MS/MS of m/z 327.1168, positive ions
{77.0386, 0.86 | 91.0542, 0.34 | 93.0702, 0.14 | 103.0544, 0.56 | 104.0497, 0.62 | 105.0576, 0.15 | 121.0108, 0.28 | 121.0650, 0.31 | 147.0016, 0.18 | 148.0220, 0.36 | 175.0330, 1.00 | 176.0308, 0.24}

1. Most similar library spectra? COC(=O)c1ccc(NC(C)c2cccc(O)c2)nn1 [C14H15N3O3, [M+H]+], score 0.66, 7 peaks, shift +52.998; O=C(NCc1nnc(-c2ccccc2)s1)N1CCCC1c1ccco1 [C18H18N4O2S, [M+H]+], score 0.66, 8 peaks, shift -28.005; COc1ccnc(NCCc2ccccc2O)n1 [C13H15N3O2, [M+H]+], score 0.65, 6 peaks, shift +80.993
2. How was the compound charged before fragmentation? [M+H]+
3. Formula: C18H18N2O2S
4. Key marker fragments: 91.0542 = benzyl/tropylium; 77.0386 = phenyl
5. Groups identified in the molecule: methoxy; benzene ring; thiophene; pyrimidine
6. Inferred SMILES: COCCc1ccc(Oc2ncnc3sc4c(c23)CCC4)cc1
7. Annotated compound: 12-[4-(2-methoxyethyl)phenoxy]-7-thia-9,11-diazatricyclo[6.4.0.0,2,6]dodeca-1(12),2(6),8,10-tetraene
8. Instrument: Bruker timsTOF Pro 2
9. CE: 60 eV
10. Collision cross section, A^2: 180.8
